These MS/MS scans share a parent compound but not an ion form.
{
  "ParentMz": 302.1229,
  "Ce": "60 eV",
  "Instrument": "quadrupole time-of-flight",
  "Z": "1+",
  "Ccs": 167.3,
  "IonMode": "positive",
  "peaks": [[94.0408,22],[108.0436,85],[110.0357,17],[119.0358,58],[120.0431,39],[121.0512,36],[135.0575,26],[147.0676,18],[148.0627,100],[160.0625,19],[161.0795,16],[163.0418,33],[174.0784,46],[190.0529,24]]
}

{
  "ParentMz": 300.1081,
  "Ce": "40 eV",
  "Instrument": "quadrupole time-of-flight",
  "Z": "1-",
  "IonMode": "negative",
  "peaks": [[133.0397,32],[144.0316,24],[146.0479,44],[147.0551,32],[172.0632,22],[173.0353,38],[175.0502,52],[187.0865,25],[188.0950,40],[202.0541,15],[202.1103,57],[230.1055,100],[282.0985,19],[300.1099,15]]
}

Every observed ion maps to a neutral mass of 301.1156 from 302.1229 as [M+H]+; 301.1154 from 300.1081 as [M-H]-.
1. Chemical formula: C12H14F3N5O
2. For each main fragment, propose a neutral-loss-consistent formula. from the [M+H]+ precursor, 190.0529 C8H5FN5+; 121.0512 C5H5N4+; 119.0358 C5H3N4+
3. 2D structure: CC1(C)CN(c2ncnc3nc[nH]c23)CC(C(F)(F)F)O1
